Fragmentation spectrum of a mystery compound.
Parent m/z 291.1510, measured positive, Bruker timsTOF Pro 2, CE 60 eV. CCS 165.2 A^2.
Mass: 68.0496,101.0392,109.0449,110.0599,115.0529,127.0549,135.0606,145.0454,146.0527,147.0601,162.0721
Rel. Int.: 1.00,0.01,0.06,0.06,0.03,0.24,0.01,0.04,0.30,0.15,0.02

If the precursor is [M+H]+, then M = 291.1510 - 1.0073 = 290.1437 Da.
Note: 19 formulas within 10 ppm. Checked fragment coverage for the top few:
C9H19FN8S -0.1 ppm, 73%
C16H19FN2O2 +2.3 ppm, 99%
C16H22N2OS -5.4 ppm, 92%
C9H16F2N8O +7.6 ppm, 99%
C11H22N4O3S +8.5 ppm, 80%
C16H19FN2O2 and C9H16F2N8O explain the fragments about equally well. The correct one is C16H19FN2O2 (+2.3 ppm, RDBE 8).
Explaining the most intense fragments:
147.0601 C10H8F+, loss of C6H12N2O2
146.0527 C10H7F+, loss of C6H13N2O2
145.0454 C10H6F+, loss of C6H14N2O2
110.0599 C6H8NO+, loss of C10H12FNO
109.0449 C7H6F+, loss of C9H14N2O2; fluorobenzyl
68.0496 C4H6N+, loss of C12H14FNO2
Everything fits 1-[(3,5-dimethyl-1,2-oxazol-4-yl)methyl]-5-(4-fluorophenyl)pyrrolidin-3-ol, C16H19FN2O2, SMILES Cc1noc(C)c1CN1CC(O)CC1c1ccc(F)cc1.
